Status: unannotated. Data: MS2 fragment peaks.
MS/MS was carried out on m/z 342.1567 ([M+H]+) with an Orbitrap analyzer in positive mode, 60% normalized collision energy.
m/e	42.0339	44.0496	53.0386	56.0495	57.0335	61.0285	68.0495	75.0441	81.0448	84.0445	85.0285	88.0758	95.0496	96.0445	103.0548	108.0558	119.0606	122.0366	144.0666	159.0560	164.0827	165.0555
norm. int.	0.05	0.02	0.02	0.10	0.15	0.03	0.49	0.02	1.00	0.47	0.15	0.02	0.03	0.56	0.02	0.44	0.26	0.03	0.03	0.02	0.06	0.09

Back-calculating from [M+H]+, 342.1567 - 1.0073 yields a neutral mass of 341.1494 Da.
Note: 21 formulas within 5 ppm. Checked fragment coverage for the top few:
C14H20FN5O4 -1.5 ppm, 100%
C17H19N5O3 +1.9 ppm, 100%
C15H24N3O4P -3.0 ppm, 100%
C16H24ClN3O3 -3.5 ppm, 99%
C11H20N9O2P +4.9 ppm, 97%
Candidate C17H19N5O3 preferred (+1.9 ppm, RDBE 11); candidates such as C14H20FN5O4 achieve the same coverage only with more heteroatom kinds.
Candidate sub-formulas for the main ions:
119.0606 C7H7N2+, loss of C10H13N3O3
108.0558 C5H6N3+, loss of C12H14N2O3
96.0445 C5H6NO+, loss of C12H14N4O2
85.0285 C4H5O2+, loss of C13H15N5O
84.0445 C4H6NO+, loss of C13H14N4O2
81.0448 C4H5N2+, loss of C13H15N3O3
68.0495 C4H6N+, loss of C13H14N4O3
57.0335 C3H5O+, loss of C14H15N5O2
56.0495 C3H6N+, loss of C14H14N4O3
The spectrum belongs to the C17H19N5O3 compound COC(=O)C(C)(Cn1cnc2ccccc21)NC(=O)Cn1cccn1.
